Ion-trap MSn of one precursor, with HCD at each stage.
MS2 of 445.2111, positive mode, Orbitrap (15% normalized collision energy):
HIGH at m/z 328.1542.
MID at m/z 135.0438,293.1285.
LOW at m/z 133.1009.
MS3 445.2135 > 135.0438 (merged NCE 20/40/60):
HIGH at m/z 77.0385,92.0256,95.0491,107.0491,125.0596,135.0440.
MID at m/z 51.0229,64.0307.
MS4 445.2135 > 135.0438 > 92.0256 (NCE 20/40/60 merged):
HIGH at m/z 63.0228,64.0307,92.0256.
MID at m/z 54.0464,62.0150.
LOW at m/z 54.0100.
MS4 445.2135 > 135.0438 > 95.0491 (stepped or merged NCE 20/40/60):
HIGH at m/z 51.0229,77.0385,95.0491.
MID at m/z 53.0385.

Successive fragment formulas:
C27H29N2O4+ -(C19H22N2O2)-> C8H7O2+ -(C2H3O)-> C6H4O+
C27H29N2O4+ -(C19H22N2O2)-> C8H7O2+ -(C2O)-> C6H7O+
1. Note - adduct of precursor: [M+H]+
2. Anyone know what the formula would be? C27H28N2O4
3. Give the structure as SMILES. CCOc1ccc(C(CNC(=O)c2cccc(OC)c2)c2c[nH]c3ccccc23)cc1OC
